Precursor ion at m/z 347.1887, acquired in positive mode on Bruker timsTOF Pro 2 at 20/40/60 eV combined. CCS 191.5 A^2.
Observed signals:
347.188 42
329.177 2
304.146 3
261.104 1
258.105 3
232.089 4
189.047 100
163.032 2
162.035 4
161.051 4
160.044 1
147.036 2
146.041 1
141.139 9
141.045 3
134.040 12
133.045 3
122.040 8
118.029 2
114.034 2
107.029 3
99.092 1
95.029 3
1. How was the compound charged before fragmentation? [M+H]+
2. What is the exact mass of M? 346.1805
3. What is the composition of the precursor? C18H24FN4O2+
4. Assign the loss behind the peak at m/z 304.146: C2H5N
5. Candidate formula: C18H23FN4O2
6. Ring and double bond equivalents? 9
7. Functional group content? amide, alcohol, tertiary amine, benzene ring, piperazine, pyrazole, aryl fluoride
8. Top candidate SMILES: CCC(O)CN1CCN(C(=O)c2cnn(-c3ccccc3F)c2)CC1
